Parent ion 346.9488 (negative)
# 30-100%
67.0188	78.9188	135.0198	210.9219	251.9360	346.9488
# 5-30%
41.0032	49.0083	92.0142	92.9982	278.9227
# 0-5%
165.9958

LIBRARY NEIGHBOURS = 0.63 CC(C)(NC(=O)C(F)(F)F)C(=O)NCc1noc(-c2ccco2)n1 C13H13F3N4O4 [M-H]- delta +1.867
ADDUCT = [M-H]-
FORMULA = C14H9BrN2O2S
SMILES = c1cc(Br)ccc1-c1csc(NC(=O)c2ccco2)n1
INSTRUMENT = Orbitrap ID-X, MSn scans merged into one pseudo-MS2
COLLISION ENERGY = NCE 20/40/45/60 merged
